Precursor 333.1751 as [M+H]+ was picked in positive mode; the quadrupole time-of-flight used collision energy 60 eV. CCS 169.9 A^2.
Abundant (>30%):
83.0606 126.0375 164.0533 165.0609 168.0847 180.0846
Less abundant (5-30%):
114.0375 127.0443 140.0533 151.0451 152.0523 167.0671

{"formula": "C17H24N4OS", "smiles": "Cc1cnn(CCC(=O)N2CCCC(c3nc(C)c(C)s3)C2)c1"}
